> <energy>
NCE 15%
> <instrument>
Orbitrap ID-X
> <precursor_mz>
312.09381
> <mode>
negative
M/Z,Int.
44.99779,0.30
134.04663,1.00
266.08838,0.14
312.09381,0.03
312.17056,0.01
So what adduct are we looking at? [M+HCOO]-
Formula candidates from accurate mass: C5H13F4N5O3 (+0.6 ppm), C10H21NO3S2 (-2.5 ppm), C10H13N5O4 (-4.3 ppm); 10 CHNOPSFCl formulas within 5 ppm
Predicted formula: C10H13N5O4
Which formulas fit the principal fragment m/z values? 266.08838 C10H12N5O4-, 134.04663 C5H4N5-
Is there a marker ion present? 134.04663 = deprotonated adenine
Compound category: Nucleosides, nucleotides, and analogues > Purine nucleosides
Biosynthetic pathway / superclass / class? Carbohydrates; Nucleosides
Predicted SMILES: Nc1ncnc2c1ncn2C1OC(CO)C(O)C1O
Known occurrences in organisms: Crocus sativus, Ophiocordyceps sinensis, Panax ginseng and 57 more
